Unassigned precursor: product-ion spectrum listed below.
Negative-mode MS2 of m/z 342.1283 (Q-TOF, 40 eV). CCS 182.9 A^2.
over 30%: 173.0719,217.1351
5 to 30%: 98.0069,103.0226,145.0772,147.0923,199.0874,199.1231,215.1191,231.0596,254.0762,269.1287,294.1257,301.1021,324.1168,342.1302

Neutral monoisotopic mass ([M-H]-): 342.1283 + 1.0073 = 343.1356 Da
Candidate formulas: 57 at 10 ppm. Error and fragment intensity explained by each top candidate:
C9H23FN7O2PS +0.1 ppm, 98%
C18H21N3O2S +0.4 ppm, 100%
C15H22FN3O3S -3.0 ppm, 92%
C11H18FN9OS +4.9 ppm, 100%
Tie-break: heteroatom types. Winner C18H21N3O2S (+0.4 ppm, RDBE 10); runner-up C11H18FN9OS needs more element kinds.
Can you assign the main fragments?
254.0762 C14H12N3S-, loss of C4H8O2
217.1351 C13H17N2O-, loss of C5H3NOS
173.0719 C10H9N2O-, loss of C8H11NOS
147.0923 C9H11N2-, loss of C9H9NO2S
98.0069 C4H4NS-, loss of C14H16N2O2
Rough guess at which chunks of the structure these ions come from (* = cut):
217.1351 *N1CCCc2c(NC(=O)C(C)C)cccc21
147.0923 *Nc1cccc2c1CCCN2*
98.0069 *c1csnc1C
Final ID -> Cc1nscc1C(=O)N1CCCc2c(NC(=O)C(C)C)cccc21 | C18H21N3O2S
